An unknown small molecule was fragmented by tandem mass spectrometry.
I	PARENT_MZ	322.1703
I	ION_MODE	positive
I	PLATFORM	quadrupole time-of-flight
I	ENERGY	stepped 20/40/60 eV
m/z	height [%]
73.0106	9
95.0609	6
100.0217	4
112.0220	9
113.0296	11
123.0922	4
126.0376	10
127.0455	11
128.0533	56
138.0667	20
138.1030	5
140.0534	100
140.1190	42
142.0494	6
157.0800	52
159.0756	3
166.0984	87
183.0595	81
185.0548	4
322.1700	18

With [M+H]+ as the ion type, we get M = 322.1703 - 1.0073 = 321.1630.
Against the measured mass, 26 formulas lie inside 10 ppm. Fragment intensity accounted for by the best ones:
C12H24FN5O2S -1.4 ppm, 100%
C15H23N5OS +2.2 ppm, 97%
C13H28N3O2PS -3.0 ppm, 97%
C14H28ClN3OS -3.5 ppm, 61%
C12H27N5OS2 -8.3 ppm, 61%
Rather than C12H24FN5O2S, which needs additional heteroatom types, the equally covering C15H23N5OS is selected (+2.2 ppm, RDBE 7).
Fragment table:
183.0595 C8H11N2OS+, loss of C7H13N3
166.0984 C8H12N3O+, loss of C7H12N2S
157.0800 C7H13N2S+, loss of C8H11N3O
140.0534 C7H10NS+, loss of C8H14N4O
128.0533 C6H10NS+, loss of C9H14N4O
This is 3-(1-ethyl-3,5-dimethyl-1H-pyrazol-4-yl)-1-[2-(4-methyl-1,3-thiazol-2-yl)propyl]urea (C15H23N5OS): CCn1nc(C)c(NC(=O)NCC(C)c2nc(C)cs2)c1C
